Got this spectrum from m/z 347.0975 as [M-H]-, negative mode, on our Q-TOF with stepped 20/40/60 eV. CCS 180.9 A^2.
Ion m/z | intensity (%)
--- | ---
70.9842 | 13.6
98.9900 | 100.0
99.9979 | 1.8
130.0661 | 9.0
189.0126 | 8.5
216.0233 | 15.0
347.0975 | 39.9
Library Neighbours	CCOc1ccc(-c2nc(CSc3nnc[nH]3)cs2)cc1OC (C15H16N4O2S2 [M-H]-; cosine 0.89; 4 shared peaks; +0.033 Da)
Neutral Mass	348.1045
Formula	C19H16N4OS
Groups	amide, thioether, benzene ring, alkyne
Smiles	C#Cc1cccc(N(C)C(=O)c2ccccc2CSc2nnc[nH]2)c1
